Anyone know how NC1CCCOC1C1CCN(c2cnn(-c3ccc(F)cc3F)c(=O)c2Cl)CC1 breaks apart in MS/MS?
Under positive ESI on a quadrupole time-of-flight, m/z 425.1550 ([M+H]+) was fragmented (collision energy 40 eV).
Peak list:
strong (>30%): 270.0247 [C11H7ClF2N3O+] 322.0557 [C15H11ClF2N3O+] 408.1282 [C20H21ClF2N3O2+]
medium (5-30%): 71.0492 [C4H7O+] 284.0398 [C12H9ClF2N3O+] 338.0860
CCS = 199.7
